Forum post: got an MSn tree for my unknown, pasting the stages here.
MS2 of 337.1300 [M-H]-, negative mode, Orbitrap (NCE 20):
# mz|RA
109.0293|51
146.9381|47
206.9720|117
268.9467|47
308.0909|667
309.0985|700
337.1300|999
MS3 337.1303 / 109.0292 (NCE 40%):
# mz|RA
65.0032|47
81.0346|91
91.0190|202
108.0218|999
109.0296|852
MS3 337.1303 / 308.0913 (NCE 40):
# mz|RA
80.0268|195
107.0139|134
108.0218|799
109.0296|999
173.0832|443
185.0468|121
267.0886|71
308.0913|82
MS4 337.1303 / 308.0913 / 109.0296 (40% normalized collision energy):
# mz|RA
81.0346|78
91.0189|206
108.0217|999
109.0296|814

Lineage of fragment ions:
C18H17N4O3-, minus C2H5 gives C16H12N4O3-
What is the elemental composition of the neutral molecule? C18H18N4O3. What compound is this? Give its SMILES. CCOc1ccc(C(=O)Nc2cccc(-c3ncn[nH]3)c2)cc1OC.
